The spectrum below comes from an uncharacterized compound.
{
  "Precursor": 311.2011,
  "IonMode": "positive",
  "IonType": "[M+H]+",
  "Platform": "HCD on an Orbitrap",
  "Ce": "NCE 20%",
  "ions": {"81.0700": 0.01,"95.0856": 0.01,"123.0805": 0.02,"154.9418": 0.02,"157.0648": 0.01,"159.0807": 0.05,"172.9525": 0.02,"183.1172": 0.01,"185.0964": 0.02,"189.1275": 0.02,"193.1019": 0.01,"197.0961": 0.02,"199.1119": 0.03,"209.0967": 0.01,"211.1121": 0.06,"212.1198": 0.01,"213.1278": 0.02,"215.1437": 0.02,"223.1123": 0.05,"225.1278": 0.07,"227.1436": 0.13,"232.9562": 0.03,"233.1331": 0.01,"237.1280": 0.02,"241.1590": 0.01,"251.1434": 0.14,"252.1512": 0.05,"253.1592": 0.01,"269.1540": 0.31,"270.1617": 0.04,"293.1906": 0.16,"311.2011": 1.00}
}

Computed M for [M+H]+: 311.2011 - 1.0073 = 310.1938
5 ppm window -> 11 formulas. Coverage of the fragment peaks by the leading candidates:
C12H28FN4O2P +1.4 ppm, 87%
C21H26O2 +1.8 ppm, 94%
C11H24F2N6O2 +3.0 ppm, 85%
C21H26O2 was retained as the molecular formula: +1.8 ppm, RDBE 9, best fragment agreement.
The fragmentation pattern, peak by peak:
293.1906 C21H25O+, loss of water (H2O)
269.1540 C18H21O2+, loss of C3H6
251.1434 C18H19O+, loss of C3H8O
227.1436 C16H19O+, loss of C5H8O
225.1278 C16H17O+, loss of C5H10O
Substructure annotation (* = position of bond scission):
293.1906 *C1(CC=C)CCC2C3CCC4=CC(=O)CCC4=C3C=CC21C
269.1540 *C1(O)CCC2C3CCC4=CC(=O)CCC4=C3C=CC21C
251.1434 *C1(*)CCC2C3CCC4=CC(=O)CCC4=C3C=CC21C
227.1436 *CC1C2CCC3=CC(=O)CCC3=C2C=CC1(*)C
Here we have Altrenogest, C21H26O2, whose SMILES is C=CCC1(O)CCC2C3CCC4=CC(=O)CCC4=C3C=CC21C.
Any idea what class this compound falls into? Steroids and steroid derivatives / Estrane steroids
